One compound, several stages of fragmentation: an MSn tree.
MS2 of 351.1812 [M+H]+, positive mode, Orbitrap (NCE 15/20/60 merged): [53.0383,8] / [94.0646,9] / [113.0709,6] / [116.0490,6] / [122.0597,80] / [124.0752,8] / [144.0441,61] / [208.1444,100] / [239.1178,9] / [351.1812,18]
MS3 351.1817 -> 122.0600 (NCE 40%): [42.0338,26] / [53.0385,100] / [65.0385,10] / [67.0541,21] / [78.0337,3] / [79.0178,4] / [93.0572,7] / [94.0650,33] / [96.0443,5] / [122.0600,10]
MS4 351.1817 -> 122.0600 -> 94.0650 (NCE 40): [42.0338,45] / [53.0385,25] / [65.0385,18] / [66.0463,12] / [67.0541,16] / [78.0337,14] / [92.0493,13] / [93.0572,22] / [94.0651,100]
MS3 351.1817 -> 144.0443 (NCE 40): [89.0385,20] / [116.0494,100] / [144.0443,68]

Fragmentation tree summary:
C20H23N4O2+ -(C13H15N3O)-> C7H8NO+ -(CO)-> C6H8N+
C20H23N4O2+ -(C11H17N3O)-> C9H6NO+
State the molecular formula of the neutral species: C20H22N4O2
Can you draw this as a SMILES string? COc1ccc(CN2CCN(C(=O)c3c[nH]c4ccccc34)CC2)cn1
Exam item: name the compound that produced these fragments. 3-{4-[(6-METHOXYPYRIDIN-3-YL)METHYL]PIPERAZINE-1-CARBONYL}-1H-INDOLE
